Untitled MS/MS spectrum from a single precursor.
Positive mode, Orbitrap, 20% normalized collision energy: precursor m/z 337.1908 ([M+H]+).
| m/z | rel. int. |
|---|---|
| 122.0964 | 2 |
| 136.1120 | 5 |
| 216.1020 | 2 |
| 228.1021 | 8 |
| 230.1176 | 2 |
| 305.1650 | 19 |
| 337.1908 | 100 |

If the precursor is [M+H]+, then M = 337.1908 - 1.0073 = 336.1835 Da.
A 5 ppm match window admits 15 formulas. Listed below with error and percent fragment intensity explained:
C11H22F2N8O2 +0.4 ppm, 100%
C21H24N2O2 -0.8 ppm, 100%
C12H26FN6O2P -1.1 ppm, 100%
Tied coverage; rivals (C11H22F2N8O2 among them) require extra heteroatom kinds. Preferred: C21H24N2O2, -0.8 ppm, RDBE 11.
So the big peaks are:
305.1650 C20H21N2O+, loss of methanol (CH4O)
228.1021 C14H14NO2+, loss of C7H11N
136.1120 C9H14N+, loss of C12H11NO2
Suggested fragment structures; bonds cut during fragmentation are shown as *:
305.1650 *C(=O)C1=C2Nc3ccccc3C23CCN2CC=CC(CC)(C1)C23
Natural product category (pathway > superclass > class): Alkaloids > Tryptophan alkaloids
Dominant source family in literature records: Apocynaceae
This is Tabersonine (C21H24N2O2): CCC12C=CCN3CCC4(C(=C(C(=O)OC)C1)Nc1ccccc14)C32
